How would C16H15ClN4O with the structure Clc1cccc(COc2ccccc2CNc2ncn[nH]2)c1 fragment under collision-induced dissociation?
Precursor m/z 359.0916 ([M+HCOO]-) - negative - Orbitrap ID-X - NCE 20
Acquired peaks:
#mass/charge	I(rel)
44.998	23
141.011	4
171.068	48
187.063	3
207.045	10
313.087	100
